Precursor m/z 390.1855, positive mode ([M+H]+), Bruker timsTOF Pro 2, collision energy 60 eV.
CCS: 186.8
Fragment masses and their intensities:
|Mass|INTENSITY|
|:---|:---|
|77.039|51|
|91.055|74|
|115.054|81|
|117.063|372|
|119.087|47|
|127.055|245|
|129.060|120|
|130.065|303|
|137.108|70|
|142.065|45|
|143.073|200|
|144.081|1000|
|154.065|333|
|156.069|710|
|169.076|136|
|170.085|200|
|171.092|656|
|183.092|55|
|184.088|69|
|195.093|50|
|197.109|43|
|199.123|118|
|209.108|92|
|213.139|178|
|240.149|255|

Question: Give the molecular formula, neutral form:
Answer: C20H27N3O3S
Question: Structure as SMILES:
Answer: CC1(C)Cc2c(cnn2-c2ccccc2)CN(C(=O)C(C)CS(C)(=O)=O)C1
